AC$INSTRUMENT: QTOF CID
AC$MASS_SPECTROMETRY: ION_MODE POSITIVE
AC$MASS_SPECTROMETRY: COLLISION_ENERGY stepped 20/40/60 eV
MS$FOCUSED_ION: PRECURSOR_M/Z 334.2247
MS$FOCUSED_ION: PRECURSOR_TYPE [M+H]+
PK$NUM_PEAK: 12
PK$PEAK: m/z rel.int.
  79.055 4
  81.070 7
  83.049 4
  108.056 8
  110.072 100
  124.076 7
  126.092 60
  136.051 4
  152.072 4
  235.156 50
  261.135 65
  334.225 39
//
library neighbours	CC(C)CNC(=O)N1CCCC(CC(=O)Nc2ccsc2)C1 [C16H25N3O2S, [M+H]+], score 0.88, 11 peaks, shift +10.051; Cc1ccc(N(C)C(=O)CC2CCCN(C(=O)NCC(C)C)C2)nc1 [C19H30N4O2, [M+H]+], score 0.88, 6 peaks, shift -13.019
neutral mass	333.2165
formula	C17H27N5O2
smiles	CC(C)CNC(=O)N1CCCC(CC(=O)N2CCn3nccc32)C1
